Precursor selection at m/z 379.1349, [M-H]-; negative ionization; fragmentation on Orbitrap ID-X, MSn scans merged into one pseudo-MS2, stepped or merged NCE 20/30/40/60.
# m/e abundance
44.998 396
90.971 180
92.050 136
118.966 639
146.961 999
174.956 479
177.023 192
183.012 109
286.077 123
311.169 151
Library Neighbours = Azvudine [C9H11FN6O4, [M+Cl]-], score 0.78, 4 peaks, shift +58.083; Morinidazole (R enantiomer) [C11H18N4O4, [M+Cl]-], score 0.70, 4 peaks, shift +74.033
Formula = C19H20N6OS
Fragments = 286.077 C13H12N5OS-; 177.023 C7H5N4S-; 92.050 C6H6N-
Smiles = O=C(CN1CCN(c2ccnc(-c3nccs3)n2)CC1)Nc1ccccc1
